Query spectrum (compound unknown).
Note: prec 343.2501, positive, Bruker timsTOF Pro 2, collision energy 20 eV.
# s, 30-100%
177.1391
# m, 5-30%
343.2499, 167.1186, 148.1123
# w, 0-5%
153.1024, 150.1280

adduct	[M+H]+
formula	C20H30N4O
groups	secondary amine, pyridine, pyrazole
smiles	C(NCc1cnccc1C(C)(C)C)C1CCOC1c1cnn(CC)c1
